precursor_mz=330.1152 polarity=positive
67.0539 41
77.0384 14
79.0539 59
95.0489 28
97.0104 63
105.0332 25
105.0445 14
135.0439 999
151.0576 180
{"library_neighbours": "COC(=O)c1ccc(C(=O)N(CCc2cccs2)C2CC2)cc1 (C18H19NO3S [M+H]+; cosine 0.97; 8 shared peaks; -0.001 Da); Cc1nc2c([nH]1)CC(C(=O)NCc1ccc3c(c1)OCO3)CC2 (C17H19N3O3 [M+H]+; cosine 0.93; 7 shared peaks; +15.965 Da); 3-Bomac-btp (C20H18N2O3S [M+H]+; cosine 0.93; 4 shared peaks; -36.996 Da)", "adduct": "[M+H]+", "candidate_formulas": "C11H13F6N5 (+1.2 ppm), C18H19NO3S (-1.9 ppm), C9H21FN5O3PS (-2.3 ppm), C11H19N7OS2 (-4.0 ppm); 30 CHNOPSFCl formulas within 5 ppm", "formula": "C18H19NO3S", "rdbe": "10", "smiles": "O=C(NCc1ccc2c(c1)OCO2)C1(c2cccs2)CCCC1", "instrument": "Orbitrap ID-X", "collision_energy": "60% (normalized)"}
